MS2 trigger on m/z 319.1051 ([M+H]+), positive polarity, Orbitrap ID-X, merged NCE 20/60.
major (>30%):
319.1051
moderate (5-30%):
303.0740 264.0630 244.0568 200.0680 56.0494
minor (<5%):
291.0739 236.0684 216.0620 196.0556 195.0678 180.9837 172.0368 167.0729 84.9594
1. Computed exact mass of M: 318.0980
2. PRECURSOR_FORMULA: C17H14F3N2O+
3. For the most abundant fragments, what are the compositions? 303.0740 C16H10F3N2O+
4. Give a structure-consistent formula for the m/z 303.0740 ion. C16H10F3N2O+
5. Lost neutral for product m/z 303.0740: CH4
6. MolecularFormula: C17H13F3N2O
7. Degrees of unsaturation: 11
8. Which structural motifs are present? benzene ring; pyrimidine; trifluoromethyl
9. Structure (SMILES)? c1cc(-n2c(CC)nc(=O)c3ccccc32)cc(C(F)(F)F)c1
